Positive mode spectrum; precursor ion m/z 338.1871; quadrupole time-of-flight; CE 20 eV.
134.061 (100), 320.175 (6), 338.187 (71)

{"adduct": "[M+H]+", "neutral_mass": "337.1790", "formula": "C20H23N3O2", "fragments": "320.175 C20H22N3O+; 134.061 C8H8NO+", "groups": "amide; lactam; benzene ring; pyridine", "smiles": "O=C1NCCCN(C(=O)CCc2ccccn2)C1Cc1ccccc1"}
